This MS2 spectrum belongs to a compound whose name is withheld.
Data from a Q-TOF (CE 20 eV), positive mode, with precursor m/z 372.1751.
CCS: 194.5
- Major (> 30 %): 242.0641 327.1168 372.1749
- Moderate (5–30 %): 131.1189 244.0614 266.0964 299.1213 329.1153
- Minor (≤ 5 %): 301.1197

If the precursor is [M+H]+, then M = 372.1751 - 1.0073 = 371.1678 Da.
69 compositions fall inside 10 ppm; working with C20H25N3O2S (+2.9 ppm; RDBE 10).
Main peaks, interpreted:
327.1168 C18H19N2O2S+, loss of dimethylamine or ethylamine (C2H7N)
299.1213 C17H19N2OS+, loss of C3H7NO
242.0641 C14H12NOS+, loss of C6H14N2O
131.1189 C6H15N2O+, loss of C14H11NOS
Fragments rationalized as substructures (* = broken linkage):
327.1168 *C(=O)CN(CC)C(=O)c1cccnc1Sc1ccc(C)c(C)c1
299.1213 *CN(CC)C(=O)c1cccnc1Sc1ccc(C)c(C)c1
242.0641 *C(=O)c1cccnc1Sc1ccc(C)c(C)c1
131.1189 *N(CC)CC(=O)NCC
With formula C20H25N3O2S, the structure that explains the spectrum is CCNC(=O)CN(CC)C(=O)c1cccnc1Sc1ccc(C)c(C)c1.
